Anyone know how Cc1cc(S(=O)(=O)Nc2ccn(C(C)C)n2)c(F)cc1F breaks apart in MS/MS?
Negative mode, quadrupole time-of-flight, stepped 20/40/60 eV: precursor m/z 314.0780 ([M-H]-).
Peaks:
[107.030,218] C7H4F-
[107.035,56]
[127.037,273] C7H5F2-
[251.017,172] C10H6FN3O2S-
[252.025,216] C10H7FN3O2S-
[272.032,117] C10H8F2N3O2S-
[294.073,48] C13H13FN3O2S-
[314.080,1000] C13H14F2N3O2S-
CCS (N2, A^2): 169.7
